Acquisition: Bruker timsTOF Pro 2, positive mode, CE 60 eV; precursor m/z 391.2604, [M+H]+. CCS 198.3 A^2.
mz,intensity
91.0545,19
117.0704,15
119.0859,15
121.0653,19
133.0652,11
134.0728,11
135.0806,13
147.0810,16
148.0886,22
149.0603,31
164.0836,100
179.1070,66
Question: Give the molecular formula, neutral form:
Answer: C22H34N2O4
Question: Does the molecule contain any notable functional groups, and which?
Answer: amide; methoxy; tertiary amine; benzene ring; morpholine
Question: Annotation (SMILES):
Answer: COc1cc(C)c(C(C)NC(=O)CN2CCOC3(CCCCC3)C2)cc1OC
